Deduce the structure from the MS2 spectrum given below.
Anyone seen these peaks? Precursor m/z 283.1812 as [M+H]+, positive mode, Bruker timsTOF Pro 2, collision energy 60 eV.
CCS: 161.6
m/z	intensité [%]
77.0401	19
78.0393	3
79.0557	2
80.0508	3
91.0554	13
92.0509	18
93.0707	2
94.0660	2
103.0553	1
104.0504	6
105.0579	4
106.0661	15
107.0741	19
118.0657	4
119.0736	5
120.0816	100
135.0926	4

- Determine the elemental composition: C18H22N2O
- Assigned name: N-[2-(6-methylpyridin-3-yl)ethyl]-2-phenylbutanamide
- Connectivity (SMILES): CCC(C(=O)NCCc1ccc(C)nc1)c1ccccc1
